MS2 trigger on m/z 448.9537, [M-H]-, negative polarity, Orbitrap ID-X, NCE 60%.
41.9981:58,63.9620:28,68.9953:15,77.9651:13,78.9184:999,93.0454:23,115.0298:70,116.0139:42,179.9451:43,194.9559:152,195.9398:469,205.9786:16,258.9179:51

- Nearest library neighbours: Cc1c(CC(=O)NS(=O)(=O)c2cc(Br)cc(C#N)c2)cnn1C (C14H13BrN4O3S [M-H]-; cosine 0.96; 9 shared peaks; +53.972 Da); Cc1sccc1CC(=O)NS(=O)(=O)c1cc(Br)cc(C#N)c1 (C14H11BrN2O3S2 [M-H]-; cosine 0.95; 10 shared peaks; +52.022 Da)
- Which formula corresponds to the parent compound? C14H10BrF3N4O3S
- Best-matching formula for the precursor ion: C14H9BrF3N4O3S-
- Annotation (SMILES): N#Cc1cc(Br)cc(S(=O)(=O)NC(=O)Cc2ccn(CC(F)(F)F)n2)c1
